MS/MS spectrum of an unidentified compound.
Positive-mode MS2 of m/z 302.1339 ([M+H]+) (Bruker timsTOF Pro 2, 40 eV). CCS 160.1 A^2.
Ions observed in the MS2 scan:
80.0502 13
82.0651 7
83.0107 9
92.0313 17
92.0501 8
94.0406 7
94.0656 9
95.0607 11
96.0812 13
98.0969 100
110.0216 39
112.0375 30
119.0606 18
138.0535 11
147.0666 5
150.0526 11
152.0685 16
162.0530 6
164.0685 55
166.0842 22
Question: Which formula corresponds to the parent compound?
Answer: C11H14F3N7
Question: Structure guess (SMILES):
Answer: FC(F)(F)CN1CCC(CNc2ccc3nnnn3n2)C1
